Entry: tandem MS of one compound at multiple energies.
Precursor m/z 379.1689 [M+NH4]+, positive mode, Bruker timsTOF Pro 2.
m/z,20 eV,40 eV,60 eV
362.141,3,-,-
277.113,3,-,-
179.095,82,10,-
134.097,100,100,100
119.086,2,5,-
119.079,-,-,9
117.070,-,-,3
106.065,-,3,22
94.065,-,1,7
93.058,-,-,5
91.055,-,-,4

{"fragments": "179.095 C10H13NO2+; 134.097 C9H12N+", "formula": "C19H23NO4S", "smiles": "O=S(=O)(Nc1ccc(C(C)(C)C(=O)O)cc1)c1c(C)cc(C)cc1C", "name": "2-methyl-2-[4-(2,4,6-trimethylbenzenesulfonamido)phenyl]propanoic acid"}
